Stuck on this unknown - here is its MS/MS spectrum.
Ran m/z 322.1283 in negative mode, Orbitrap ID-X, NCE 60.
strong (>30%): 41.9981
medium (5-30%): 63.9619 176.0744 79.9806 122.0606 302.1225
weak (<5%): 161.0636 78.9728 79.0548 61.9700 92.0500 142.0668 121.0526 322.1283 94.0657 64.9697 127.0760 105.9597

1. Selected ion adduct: [M-H]-
2. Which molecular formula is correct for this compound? C14H23F2NO3S
3. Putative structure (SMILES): O=C(NS(=O)(=O)CC1CCCCC1)C1CCCC1C(F)F
